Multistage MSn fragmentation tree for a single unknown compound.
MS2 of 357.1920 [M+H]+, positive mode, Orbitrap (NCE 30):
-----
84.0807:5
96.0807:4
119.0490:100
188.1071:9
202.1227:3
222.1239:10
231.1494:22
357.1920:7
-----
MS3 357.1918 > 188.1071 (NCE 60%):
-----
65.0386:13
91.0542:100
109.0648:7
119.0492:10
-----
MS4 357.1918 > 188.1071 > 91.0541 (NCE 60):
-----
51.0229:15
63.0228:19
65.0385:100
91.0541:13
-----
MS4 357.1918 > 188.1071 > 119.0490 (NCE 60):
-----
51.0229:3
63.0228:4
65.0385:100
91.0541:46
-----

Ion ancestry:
C19H25N4O3+ -(C7H11N3O2)-> C12H14NO+ -(C5H7NO)-> C7H7+
C19H25N4O3+ -(C7H11N3O2)-> C12H14NO+ -(C4H7N)-> C8H7O+
Based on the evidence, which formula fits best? C19H24N4O3. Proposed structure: Cc1cc(NC(=O)CN2CCC(NC(=O)c3ccccc3C)CC2)no1.
